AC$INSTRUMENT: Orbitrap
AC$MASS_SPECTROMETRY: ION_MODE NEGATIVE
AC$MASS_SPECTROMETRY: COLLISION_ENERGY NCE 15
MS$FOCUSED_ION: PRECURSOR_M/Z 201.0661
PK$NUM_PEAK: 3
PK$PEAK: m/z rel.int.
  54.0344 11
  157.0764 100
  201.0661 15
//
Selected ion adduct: [M-H]-
What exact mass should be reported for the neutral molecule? 202.0742
Proposed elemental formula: C11H10N2O2
Fragmentation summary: 157.0764 C10H9N2-
Can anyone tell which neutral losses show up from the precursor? CO2 (carbon dioxide) to 157.0764
Can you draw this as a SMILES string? Cc1c(-c2ccccc2)n[nH]c1C(=O)O
